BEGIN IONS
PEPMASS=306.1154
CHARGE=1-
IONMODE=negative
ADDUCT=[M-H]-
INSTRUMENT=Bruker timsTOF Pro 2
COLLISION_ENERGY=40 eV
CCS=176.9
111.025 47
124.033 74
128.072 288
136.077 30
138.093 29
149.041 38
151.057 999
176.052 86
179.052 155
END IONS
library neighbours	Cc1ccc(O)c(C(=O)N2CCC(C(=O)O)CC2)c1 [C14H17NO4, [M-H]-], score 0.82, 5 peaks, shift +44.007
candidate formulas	C8H20ClF2N5O3 (+1.3 ppm), C10H22N5O2PS (-1.6 ppm), C16H18FNO4 (+2.2 ppm), C11H19ClFN5O2 (+5.0 ppm), C10H20F3NO6 (-5.2 ppm); 34 CHNOPSFCl formulas within 10 ppm
formula	C16H18FNO4
precursor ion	C16H17FNO4-
fragments	179.052 C10H8FO2-, 176.052 C10H7FNO-, 151.057 C9H8FO-, 128.072 C6H10NO2-, 124.033 C7H5FO-
rdbe	8
smiles	O=C(NC(CC1CC1)C(=O)O)C1COc2cc(F)ccc2C1
